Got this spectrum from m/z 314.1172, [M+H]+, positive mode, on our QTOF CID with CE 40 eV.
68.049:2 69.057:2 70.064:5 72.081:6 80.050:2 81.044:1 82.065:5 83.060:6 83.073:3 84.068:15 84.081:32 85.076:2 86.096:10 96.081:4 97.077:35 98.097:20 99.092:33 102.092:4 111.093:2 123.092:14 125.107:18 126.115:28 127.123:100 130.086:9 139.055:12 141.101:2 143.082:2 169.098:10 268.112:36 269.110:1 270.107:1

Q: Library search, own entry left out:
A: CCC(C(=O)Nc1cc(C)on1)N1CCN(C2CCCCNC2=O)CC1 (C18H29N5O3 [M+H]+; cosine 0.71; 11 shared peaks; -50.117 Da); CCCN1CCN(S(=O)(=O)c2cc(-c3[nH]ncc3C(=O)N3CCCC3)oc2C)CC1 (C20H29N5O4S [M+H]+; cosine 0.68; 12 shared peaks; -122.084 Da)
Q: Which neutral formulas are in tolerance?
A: C13H19N3O4S (+0.9 ppm), C10H20FN3O5S (-2.7 ppm), C12H22F2NO2PS (+7.1 ppm); 47 CHNOPSFCl formulas within 10 ppm
Q: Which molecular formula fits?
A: C13H19N3O4S
Q: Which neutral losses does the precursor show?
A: CH2O2 (formic acid (or H2O + CO)) to 268.112
Q: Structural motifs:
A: carboxylic acid; tertiary amine; sulfonamide; pyridine; piperazine
Q: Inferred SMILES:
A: CCC(C(=O)O)N1CCN(S(=O)(=O)c2cccnc2)CC1
